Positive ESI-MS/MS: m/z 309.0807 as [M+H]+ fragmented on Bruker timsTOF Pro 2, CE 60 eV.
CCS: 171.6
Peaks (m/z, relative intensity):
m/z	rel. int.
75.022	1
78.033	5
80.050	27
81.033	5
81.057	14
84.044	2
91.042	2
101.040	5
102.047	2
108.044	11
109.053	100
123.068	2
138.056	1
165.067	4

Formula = C15H14ClFN2O2
Smiles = Cn1cc(C(=O)NCCc2c(F)cccc2Cl)ccc1=O
Name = N-[2-(2-chloro-6-fluorophenyl)ethyl]-1-methyl-6-oxo-1,6-dihydropyridine-3-carboxamide
